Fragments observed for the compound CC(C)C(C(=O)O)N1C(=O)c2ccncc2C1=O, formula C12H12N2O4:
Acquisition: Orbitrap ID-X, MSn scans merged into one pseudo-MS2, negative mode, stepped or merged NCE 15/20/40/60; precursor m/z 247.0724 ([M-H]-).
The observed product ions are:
ABUNDANT (> 30 %): m/z 160.028 [C8H4N2O2-]
LESS ABUNDANT (5–30 %): m/z 203.082 [C11H11N2O2-]
